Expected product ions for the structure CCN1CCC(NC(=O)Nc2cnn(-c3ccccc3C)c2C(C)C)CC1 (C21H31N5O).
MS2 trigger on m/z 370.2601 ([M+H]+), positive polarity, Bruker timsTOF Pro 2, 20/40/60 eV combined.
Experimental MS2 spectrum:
84.0810 / 9 C5H10N+
110.0974 / 3 C7H12N+
112.1129 / 74 C7H14N+
129.1395 / 18 C7H17N2+
155.1185 / 9 C8H15N2O+
200.0826 / 3 C11H10N3O+
216.1500 / 2 C13H18N3+
242.1284 / 19 C14H16N3O+
370.2607 / 100 C21H32N5O+
Ion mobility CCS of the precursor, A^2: 196.7
